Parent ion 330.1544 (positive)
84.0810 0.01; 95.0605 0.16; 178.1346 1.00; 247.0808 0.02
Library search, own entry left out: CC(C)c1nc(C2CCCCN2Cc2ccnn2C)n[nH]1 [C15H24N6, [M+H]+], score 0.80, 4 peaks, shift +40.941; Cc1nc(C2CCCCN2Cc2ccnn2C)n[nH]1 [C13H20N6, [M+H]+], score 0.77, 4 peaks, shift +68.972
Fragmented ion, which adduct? [M+H]+
Candidate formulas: C9H24FN7OS2 (+1.0 ppm), C14H18F3N5O (+2.4 ppm), C16H19N5O3 (-5.1 ppm); 39 CHNOPSFCl formulas within 10 ppm
Assigned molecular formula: C14H18F3N5O
Functional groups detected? tertiary amine; piperidine; pyrazole; trifluoromethyl
Can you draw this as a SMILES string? Cn1nccc1CN1CCCCC1c1nnc(CC(F)(F)F)o1
Instrument: Bruker timsTOF Pro 2
CE: 20 eV
CCS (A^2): 165.6
